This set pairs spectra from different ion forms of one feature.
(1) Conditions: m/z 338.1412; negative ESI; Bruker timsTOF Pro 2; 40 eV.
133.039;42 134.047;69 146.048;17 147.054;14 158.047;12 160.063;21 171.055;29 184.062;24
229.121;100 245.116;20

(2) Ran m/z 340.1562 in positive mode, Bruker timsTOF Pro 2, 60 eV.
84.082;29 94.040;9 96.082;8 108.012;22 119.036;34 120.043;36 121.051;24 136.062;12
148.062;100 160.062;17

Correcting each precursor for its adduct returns 339.1485 from 338.1412 as [M-H]-; 339.1489 from 340.1562 as [M+H]+.
Neutral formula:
C13H21N7O2S
Main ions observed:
from the [M+H]+ precursor, 148.062 C6H6N5+, 121.051 C5H5N4+, 119.036 C5H3N4+, 108.012 C2H6NO2S+, 84.082 C5H10N+
Translate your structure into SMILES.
CN(C)S(=O)(=O)N1CCCCC1CNc1ncnc2nc[nH]c12
